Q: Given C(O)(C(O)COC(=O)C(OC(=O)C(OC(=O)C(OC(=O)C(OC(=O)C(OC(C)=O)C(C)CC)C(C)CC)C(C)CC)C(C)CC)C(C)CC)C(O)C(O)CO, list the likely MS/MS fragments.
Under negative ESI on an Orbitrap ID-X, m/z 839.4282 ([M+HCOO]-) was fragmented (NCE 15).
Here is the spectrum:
629.3522 ... 735; 515.2842 ... 815; 401.2158 ... 999; 337.1482 ... 100; 287.1483 ... 416; 245.1382 ... 101; 173.0816 ... 122; 131.0709 ... 494
